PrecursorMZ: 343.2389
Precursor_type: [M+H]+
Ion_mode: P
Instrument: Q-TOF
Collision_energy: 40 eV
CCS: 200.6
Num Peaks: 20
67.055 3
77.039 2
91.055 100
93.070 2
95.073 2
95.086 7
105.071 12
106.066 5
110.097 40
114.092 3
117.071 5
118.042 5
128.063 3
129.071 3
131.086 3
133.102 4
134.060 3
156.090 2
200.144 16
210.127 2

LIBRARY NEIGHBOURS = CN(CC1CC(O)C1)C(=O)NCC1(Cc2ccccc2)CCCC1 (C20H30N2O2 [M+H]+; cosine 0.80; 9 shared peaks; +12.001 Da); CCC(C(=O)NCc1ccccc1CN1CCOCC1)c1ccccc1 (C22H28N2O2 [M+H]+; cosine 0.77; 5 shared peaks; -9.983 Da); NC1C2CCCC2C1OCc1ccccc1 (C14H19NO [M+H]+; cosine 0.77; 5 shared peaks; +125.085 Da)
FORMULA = C21H30N2O2
FRAGMENTS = 200.144 C14H18N+; 110.097 C7H12N+; 91.055 C7H7+
DIAGNOSTIC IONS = 91.055 = benzyl/tropylium
SMILES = CC1CN(Cc2ccc(C(=O)NC(C3CC3)C3CC3)cc2)CC(C)O1
